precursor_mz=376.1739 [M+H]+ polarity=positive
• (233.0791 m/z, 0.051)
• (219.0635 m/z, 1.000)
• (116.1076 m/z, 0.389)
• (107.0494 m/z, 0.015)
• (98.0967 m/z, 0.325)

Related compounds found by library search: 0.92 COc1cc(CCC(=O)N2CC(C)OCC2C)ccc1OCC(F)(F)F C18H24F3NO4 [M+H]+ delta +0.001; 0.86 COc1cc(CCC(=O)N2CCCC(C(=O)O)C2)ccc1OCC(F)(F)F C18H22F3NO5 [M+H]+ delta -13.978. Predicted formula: C18H24F3NO4. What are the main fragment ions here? 233.0791 C11H12F3O2+; 219.0635 C10H10F3O2+; 116.1076 C6H14NO+; 98.0967 C6H12N+. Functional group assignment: amide; methoxy; benzene ring; morpholine; trifluoromethyl. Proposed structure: COc1cc(CCC(=O)N2CC(C)OC(C)C2)ccc1OCC(F)(F)F. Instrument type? Bruker timsTOF Pro 2. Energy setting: 40 eV. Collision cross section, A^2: 187.9.
